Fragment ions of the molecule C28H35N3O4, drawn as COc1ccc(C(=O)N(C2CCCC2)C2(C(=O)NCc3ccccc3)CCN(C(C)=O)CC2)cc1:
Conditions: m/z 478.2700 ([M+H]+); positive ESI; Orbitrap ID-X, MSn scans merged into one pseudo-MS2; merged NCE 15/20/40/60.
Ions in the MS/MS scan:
-----
51.0229 / 91 C4H3+
63.0228 / 69 C5H3+
64.0307 / 94 C5H4+
67.0415 / 43 C4H5N+
69.0698 / 89 C5H9+
77.0385 / 315 C6H5+
82.0650 / 280 C5H8N+
92.0256 / 274 C6H4O+
95.0490 / 163 C6H7O+
105.0446 / 50
125.0596 / 51
135.0440 / 999 C8H7O2+
150.1277 / 643
209.1648 / 295 C12H21N2O+
343.2015 / 45 C20H27N2O3+
371.1962 / 238 C21H27N2O4+
-----
